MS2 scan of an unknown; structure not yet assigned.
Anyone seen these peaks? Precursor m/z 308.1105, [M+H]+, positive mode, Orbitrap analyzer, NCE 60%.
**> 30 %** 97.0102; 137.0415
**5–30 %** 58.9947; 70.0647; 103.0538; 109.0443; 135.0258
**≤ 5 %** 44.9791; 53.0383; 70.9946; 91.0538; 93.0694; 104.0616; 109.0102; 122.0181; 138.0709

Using [M+H]+, the arithmetic 308.1105 - 1.0073 gives 307.1032 Da for M.
Mass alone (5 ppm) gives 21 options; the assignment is C16H18FNO2S, error -3.3 ppm, RDBE 8.
Proposed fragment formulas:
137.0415 C8H9S+, loss of C8H10FNO2
135.0258 C8H7S+, loss of C8H12FNO2
109.0443 C7H6F+, loss of C9H13NO2S; fluorobenzyl
103.0538 C8H7+, loss of C8H12FNO2S
97.0102 C5H5S+, loss of C11H14FNO2
93.0694 C7H9+, loss of C9H10FNO2S
91.0538 C7H7+, loss of C9H12FNO2S; benzyl/tropylium
70.0647 C4H8N+, loss of C12H11FO2S
Cleaved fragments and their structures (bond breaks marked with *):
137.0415 *CC(*)(C)Cc1ccsc1
135.0258 *CC(*)(C)Cc1ccsc1
109.0443 *Cc1ccc(F)cc1
97.0102 *Cc1ccsc1
In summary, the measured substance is c1(CC(=O)NCC(C)(O)Cc2ccsc2)ccc(F)cc1, of composition C16H18FNO2S.
Isomeric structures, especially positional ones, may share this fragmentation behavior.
